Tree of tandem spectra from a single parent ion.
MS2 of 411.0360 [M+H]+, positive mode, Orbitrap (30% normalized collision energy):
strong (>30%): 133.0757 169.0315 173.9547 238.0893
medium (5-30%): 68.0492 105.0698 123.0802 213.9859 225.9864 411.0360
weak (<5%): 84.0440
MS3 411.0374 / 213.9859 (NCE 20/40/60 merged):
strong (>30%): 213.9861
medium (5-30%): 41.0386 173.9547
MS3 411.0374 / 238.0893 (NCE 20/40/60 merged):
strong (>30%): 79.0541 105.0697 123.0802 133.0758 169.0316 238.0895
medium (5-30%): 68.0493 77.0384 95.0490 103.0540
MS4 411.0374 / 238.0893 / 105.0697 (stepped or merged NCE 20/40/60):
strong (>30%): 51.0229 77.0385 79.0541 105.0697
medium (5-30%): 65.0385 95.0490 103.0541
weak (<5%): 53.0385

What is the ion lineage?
C17H20BrN2O3S+, minus C9H11NO2S gives C8H9BrNO+
C17H20BrN2O3S+, minus C5H4BrNO gives C12H16NO2S+, minus C4H7NO2S gives C8H9+
- Deduce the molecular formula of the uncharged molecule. C17H19BrN2O3S
- Write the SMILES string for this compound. O=S(=O)(c1ccc(C)c(C)c1)N1CCC(Oc2ncccc2Br)C1
